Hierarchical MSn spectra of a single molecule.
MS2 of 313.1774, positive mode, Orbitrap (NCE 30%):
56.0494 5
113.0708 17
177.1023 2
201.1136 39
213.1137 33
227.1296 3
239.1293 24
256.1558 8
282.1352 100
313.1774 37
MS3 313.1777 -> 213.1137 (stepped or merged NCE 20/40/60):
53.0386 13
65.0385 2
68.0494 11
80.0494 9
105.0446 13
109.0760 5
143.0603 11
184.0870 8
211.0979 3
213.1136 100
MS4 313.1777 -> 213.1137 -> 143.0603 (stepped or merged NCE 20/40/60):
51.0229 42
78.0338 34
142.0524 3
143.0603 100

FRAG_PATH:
C16H21N6O+ -(C4H8N2O)-> C12H13N4+ -(C3H6N2)-> C9H7N2+
Question: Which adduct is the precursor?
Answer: [M+H]+
Question: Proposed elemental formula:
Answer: C16H20N6O
Question: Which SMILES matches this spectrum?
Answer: CNC(=O)NC1CN(c2nc(-c3ccncc3)nc(C)c2C)C1
